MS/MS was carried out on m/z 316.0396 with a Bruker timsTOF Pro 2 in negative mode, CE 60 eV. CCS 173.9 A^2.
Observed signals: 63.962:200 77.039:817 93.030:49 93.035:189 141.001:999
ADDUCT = [M-H]-
NEUTRAL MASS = 317.0470
FRAGMENTS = 141.001 C6H5O2S-; 77.039 C6H5-; 63.962 O2S-
FORMULA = C14H11N3O4S
RDBE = 11
GROUPS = carboxylic acid, aniline nitrogen, sulfonamide, benzene ring, pyrazole
SMILES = O=C(O)c1n[nH]c2ccc(NS(=O)(=O)c3ccccc3)cc12
